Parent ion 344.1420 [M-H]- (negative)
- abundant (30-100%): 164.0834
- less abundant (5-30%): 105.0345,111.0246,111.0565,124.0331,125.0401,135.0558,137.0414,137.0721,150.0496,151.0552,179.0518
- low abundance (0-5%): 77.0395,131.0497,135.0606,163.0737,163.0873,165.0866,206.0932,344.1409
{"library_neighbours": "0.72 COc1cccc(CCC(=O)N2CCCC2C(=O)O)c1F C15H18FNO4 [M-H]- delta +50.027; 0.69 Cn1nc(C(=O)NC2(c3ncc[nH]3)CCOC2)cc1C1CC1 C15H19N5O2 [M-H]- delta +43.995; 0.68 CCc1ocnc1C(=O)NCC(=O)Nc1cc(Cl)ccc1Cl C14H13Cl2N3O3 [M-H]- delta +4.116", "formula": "C18H20FN3O3", "groups": "amide; phenol; benzene ring; aryl fluoride", "name": "6-[4-(3-fluoro-4-hydroxyphenyl)butanoyl]-2-methyl-2H,3H,5H,6H,7H,8H-pyrido[4,3-c]pyridazin-3-one", "smiles": "O=c1cc2c(nn1C)CCN(C(=O)CCCc1ccc(O)c(F)c1)C2", "instrument": "Bruker timsTOF Pro 2", "collision_energy": "40 eV", "ccs": "184.6"}
